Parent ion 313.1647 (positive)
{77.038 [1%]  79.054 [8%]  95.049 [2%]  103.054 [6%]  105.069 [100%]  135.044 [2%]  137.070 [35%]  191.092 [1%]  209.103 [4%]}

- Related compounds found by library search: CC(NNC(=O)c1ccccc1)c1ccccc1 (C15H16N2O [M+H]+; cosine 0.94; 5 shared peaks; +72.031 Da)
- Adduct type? [M+H]+
- Give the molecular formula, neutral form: C17H20N4O2
- Functional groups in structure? amide; benzene ring; morpholine; pyrimidine
- Canonical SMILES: CC(NC(=O)c1cc(N2CCOCC2)ncn1)c1ccccc1
- Which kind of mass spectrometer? Orbitrap ID-X
- Which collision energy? NCE 60
